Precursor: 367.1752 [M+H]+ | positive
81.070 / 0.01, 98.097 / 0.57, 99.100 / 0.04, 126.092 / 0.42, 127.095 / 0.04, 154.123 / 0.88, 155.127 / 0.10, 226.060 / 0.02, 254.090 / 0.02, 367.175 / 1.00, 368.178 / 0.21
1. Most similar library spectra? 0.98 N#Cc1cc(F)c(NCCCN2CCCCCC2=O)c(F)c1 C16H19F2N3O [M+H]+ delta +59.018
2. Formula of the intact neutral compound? C18H21F3N4O
3. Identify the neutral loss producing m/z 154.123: C9H6F3N3
4. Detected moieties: lactam, benzene ring, pyrimidine, trifluoromethyl
5. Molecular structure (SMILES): O=C1CCCCCN1CCCNc1nc(C(F)(F)F)nc2ccccc12
6. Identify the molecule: 1-(3-{[2-(trifluoromethyl)quinazolin-4-yl]amino}propyl)azepan-2-one
7. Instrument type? Bruker timsTOF Pro 2
8. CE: stepped 20/40/60 eV
9. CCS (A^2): 184.0
